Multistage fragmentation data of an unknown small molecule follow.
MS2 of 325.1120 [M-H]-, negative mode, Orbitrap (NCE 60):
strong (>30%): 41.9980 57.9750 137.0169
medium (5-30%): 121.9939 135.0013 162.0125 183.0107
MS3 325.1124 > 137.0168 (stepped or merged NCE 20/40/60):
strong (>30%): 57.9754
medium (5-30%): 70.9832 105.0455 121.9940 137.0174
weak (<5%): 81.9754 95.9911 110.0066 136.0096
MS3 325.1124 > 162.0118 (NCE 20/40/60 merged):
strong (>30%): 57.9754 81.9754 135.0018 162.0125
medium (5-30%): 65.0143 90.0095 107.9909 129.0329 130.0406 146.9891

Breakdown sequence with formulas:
C17H17N4OS- -(C11H12N2O)-> C6H5N2S-
- What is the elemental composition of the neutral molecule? C17H18N4OS
- Canonical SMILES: c1cc(C(C)C)ccc1C=NNC(=O)c1c(C)nc2sccn12
